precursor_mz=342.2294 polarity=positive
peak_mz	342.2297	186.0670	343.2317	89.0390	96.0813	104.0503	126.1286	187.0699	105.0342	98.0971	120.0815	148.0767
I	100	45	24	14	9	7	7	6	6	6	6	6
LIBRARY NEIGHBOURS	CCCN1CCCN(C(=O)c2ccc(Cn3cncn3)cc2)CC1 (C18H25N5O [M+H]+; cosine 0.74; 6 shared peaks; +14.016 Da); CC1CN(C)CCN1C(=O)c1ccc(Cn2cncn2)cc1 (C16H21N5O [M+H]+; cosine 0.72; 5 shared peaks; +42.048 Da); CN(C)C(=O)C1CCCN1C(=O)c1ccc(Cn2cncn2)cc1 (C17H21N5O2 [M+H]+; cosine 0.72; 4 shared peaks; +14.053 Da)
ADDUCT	[M+H]+
NEUTRAL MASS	341.2216
CANDIDATE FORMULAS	C19H27N5O (+1.7 ppm), C18H32ClN3O (-3.7 ppm), C16H31N5OS (-8.2 ppm), C12H32N5O4P (+8.6 ppm), C19H32FNOS (+9.6 ppm); 18 CHNOPSFCl formulas within 10 ppm
FORMULA	C19H27N5O
FRAGMENTS	186.0670 C10H8N3O+; 126.1286 C8H16N+; 104.0503 C7H6N+; 96.0813 C6H10N+; 89.0390 C7H5+
SMILES	CC(C)N1CCCC(CNC(=O)c2ccc(Cn3cncn3)cc2)C1
NAME	N-{[1-(propan-2-yl)piperidin-3-yl]methyl}-4-[(1H-1,2,4-triazol-1-yl)methyl]benzamide
INSTRUMENT	Bruker timsTOF Pro 2
COLLISION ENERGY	stepped 20/40/60 eV
CCS	196.8
